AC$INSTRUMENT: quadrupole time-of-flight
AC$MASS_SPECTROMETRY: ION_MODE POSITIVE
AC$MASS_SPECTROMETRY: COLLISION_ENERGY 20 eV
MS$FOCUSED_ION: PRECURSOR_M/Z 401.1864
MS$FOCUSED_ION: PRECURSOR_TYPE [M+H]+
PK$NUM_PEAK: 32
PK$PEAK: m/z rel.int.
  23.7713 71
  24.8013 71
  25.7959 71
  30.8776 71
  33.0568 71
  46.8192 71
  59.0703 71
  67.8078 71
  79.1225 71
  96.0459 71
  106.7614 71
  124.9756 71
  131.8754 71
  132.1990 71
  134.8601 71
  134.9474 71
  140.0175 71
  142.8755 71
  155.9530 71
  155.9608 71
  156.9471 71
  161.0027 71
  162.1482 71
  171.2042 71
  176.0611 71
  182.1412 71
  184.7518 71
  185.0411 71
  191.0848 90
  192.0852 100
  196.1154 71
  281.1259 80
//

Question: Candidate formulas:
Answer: C18H24N8OS (-0.6 ppm), C25H24N2O3 (+1.1 ppm), C22H25FN2O4 (-1.8 ppm), C25H27ClF2 (+5.5 ppm), C17H31ClF2N2O2S (+7.1 ppm); 108 CHNOPSFCl formulas within 10 ppm
Question: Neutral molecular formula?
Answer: C25H24N2O3
Question: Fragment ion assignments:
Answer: 281.1259 C17H17N2O2+; 191.0848 C15H11+; 176.0611 C14H8+; 96.0459 C5H6NO+
Question: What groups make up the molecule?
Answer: amide; lactam; benzene ring
Question: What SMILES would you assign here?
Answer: CC(NC(=O)C1CNC(=O)c2ccccc21)c1cccc(OCc2ccccc2)c1
